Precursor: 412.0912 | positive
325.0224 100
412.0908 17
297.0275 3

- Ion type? [M+H]+
- Anyone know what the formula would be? C19H17N5O2S2
- Assign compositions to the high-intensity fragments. 325.0224 C15H9N4OS2+
- Report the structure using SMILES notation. c1ccsc1-c1nc2c3ccccc3nc(SCC(=O)N3CCOCC3)n2n1
- Instrument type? Bruker timsTOF Pro 2
- Energy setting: 20 eV
- CCS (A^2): 199.2
